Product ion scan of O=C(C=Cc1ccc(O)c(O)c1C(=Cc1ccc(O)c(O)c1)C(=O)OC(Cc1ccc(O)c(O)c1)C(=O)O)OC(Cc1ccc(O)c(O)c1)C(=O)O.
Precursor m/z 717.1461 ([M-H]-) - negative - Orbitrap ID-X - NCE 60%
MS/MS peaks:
  109.0288 (917)
  135.0443 (235)
  185.0234 (818)
  186.0312 (232)
  249.0546 (458)
  251.0338 (184)
  265.0494 (222)
  267.0650 (198)
  277.0496 (544)
  279.0287 (574)
  280.0366 (261)
  293.0444 (562)
  295.0601 (608)
  303.0289 (124)
  321.0393 (999)
  339.0501 (108)
